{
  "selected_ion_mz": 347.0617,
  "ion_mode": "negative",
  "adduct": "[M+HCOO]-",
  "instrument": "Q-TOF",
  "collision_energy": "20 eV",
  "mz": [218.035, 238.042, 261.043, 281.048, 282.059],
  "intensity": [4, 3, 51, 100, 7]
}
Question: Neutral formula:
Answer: C13H13ClF2N2O2
Question: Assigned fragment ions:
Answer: 281.048 C13H11ClFN2O2-, 261.043 C13H10ClN2O2-, 238.042 C12H10ClFNO-
Question: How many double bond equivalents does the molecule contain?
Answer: 7
Question: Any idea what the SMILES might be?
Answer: Cc1ccc(C(=O)N2CC(F)CC2C(N)=O)c(F)c1Cl
